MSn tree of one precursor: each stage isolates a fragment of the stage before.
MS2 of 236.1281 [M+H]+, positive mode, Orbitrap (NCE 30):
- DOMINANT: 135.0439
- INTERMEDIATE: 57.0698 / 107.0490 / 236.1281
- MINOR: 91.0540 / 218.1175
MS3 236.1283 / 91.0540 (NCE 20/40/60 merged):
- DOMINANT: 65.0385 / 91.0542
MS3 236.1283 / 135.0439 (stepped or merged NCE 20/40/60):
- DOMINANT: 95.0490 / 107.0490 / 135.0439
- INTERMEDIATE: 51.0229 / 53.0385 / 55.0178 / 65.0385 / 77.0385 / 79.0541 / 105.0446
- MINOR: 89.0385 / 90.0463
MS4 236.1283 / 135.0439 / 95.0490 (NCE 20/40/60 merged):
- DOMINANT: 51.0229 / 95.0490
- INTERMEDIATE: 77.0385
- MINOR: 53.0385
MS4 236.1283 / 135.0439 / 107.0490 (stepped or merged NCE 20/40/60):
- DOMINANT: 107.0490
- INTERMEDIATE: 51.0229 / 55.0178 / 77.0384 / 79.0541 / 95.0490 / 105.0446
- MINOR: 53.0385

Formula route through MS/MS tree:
C13H18NO3+, minus C6H11NO3 gives C7H7+
C13H18NO3+, minus C5H11NO gives C8H7O2+, minus C2O gives C6H7O+
C13H18NO3+, minus C5H11NO gives C8H7O2+, minus CO gives C7H7O+
Question: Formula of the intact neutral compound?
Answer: C13H17NO3
Question: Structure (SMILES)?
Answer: CC(C)(C)C(=O)NCc1ccc(C(=O)O)cc1
Question: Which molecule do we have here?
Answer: 4-[(2,2-DIMETHYLPROPANAMIDO)METHYL]BENZOIC ACID
